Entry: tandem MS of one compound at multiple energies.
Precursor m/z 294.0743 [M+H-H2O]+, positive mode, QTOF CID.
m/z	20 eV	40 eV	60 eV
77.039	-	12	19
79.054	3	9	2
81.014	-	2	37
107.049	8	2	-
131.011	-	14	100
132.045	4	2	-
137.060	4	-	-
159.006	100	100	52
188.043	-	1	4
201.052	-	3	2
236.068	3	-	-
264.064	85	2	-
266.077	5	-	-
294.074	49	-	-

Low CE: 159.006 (C7H2F3O+) most intense. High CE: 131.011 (C6H2F3+) most intense.
Peak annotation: 264.064 C14H9F3NO+; 159.006 C7H2F3O+; 131.011 C6H2F3+; 77.039 C6H5+
Write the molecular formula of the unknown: C15H12F3NO3
Translate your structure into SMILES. c1cc(F)c(F)c(C(=O)Nc2ccc(OC)c(CO)c2)c1F
